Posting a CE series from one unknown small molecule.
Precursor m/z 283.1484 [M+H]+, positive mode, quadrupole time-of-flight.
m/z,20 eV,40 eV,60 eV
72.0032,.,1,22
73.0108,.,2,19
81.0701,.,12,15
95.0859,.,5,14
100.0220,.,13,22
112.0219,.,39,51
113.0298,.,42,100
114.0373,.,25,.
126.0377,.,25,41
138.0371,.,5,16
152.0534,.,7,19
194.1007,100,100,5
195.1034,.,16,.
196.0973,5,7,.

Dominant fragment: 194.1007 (C11H16NS+) at low energy, 113.0298 (C5H7NS+) at high energy.
{"fragments": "194.1007 C11H16NS+; 152.0534 C8H10NS+; 138.0371 C7H8NS+; 126.0377 C6H8NS+; 113.0298 C5H7NS+; 112.0219 C5H6NS+; 100.0220 C4H6NS+; 95.0859 C7H11+", "formula": "C14H22N2O2S", "smiles": "COCC(=O)NC1(c2nc(C)cs2)CCCCCC1"}
